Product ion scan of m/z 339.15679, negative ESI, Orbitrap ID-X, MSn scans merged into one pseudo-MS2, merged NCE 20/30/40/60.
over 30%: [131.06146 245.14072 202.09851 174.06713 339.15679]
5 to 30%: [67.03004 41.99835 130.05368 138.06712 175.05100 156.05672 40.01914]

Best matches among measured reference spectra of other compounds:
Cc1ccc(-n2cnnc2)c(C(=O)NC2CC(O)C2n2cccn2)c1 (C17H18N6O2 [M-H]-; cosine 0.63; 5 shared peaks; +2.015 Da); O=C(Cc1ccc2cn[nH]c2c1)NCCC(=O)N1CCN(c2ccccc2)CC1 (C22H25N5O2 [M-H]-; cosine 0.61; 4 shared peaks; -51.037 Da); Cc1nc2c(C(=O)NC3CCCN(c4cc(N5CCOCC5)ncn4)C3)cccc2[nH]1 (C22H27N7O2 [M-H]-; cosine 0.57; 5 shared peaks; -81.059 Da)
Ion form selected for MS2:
[M-H]-
So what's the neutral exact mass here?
340.1648
Possible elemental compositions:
C12H21ClN10 (+0.4 ppm), C22H22F2O (+0.6 ppm), C12H20F4N6O (+1.7 ppm), C17H20N6O2 (-2.1 ppm), C25H21F (+3.9 ppm); 26 CHNOPSFCl formulas within 5 ppm
Composition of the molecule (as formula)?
C17H20N6O2
Please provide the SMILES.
c1c(C)cc(C(=O)N(CC)CCNC(=O)c2ccn[nH]2)c2[nH]ncc12
